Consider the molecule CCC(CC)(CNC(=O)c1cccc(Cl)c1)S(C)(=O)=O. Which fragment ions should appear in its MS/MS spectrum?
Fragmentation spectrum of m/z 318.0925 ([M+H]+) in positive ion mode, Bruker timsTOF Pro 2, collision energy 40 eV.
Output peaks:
138.995: 100 [C7H4ClO+]
111.000: 21 [C6H4Cl+]
156.022: 7 [C7H7ClNO+]
75.024: 2 [C6H3+]
CCS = 170.3
